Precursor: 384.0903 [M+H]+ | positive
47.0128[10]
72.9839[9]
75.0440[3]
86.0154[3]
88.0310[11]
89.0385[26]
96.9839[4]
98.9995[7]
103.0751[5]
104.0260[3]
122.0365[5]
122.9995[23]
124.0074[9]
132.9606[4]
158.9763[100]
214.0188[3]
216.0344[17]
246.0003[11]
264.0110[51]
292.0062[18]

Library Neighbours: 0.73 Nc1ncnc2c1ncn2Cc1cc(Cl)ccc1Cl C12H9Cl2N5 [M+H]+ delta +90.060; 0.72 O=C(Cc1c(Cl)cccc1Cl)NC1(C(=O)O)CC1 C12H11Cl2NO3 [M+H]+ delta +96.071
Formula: C15H24Cl2NO4P
Smiles: CCOC(OCC)P(=O)(O)CCCNCc1ccc(Cl)c(Cl)c1
Instrument: Orbitrap ID-X, MSn scans merged into one pseudo-MS2
Collision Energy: NCE 15/20/40/60 merged
